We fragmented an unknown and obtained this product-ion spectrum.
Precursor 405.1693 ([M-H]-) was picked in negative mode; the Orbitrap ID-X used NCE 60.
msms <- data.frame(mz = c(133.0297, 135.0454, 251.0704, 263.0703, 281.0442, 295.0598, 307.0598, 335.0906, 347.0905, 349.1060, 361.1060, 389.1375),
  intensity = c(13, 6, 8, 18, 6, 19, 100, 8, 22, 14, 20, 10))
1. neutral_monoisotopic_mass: 406.1780
2. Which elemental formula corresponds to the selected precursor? C25H25O5-
3. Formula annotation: C25H26O5
4. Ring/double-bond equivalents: 13
5. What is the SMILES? CC(C)=CCc1c(O)c(CC=C(C)C)c2occ(-c3ccc(O)cc3)c(=O)c2c1O
6. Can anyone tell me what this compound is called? 6,8-diprenylgenistein
7. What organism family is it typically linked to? Fabaceae
